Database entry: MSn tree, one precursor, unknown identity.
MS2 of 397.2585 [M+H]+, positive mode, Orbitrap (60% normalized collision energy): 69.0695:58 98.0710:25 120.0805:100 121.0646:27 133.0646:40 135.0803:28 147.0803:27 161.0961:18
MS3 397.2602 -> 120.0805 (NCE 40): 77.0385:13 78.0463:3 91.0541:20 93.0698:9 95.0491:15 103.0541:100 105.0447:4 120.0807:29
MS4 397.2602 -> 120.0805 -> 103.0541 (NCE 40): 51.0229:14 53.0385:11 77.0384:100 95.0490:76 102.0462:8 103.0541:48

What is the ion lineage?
C23H33N4O2+ -(C15H23N3O2)-> C8H10N+ -(H3N)-> C8H7+
Give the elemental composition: C23H32N4O2. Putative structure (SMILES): CC(C)C1CCC(C(=O)NC(Cc2ccccc2)C(=O)Nc2cnn(C)c2)CC1.
